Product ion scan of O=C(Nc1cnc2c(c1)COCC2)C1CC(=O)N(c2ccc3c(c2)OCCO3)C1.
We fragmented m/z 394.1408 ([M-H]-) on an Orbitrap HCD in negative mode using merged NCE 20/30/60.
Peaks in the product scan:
strong (>30%): 203.082 231.077
medium (5-30%): 149.071 173.072 394.141
weak (<5%): 53.003 119.061 176.035
